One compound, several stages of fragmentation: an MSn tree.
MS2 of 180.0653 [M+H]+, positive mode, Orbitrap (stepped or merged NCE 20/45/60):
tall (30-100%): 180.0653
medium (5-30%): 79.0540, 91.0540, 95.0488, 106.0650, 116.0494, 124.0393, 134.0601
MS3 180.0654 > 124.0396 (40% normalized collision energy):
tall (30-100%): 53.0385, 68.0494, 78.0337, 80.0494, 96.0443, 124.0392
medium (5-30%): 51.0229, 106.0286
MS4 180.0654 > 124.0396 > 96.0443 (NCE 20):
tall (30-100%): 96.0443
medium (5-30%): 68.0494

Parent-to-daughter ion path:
C9H10NO3+ -(C3H4O)-> C6H6NO2+ -(CO)-> C5H6NO+
Write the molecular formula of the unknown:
C9H9NO3
Output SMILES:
O=C(O)c1cc(C2CC2)[nH]c(=O)c1
